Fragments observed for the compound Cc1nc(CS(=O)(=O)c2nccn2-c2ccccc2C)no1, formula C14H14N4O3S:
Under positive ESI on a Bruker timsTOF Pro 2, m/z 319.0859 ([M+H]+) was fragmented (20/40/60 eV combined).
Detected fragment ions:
117.0581	140
118.0658	135
130.0660	209
157.0766	289	C10H9N2+
159.0925	493	C10H11N2+
205.0438	412	C10H9N2OS+
223.0543	999	C10H11N2O2S+
319.0866	574	C14H15N4O3S+
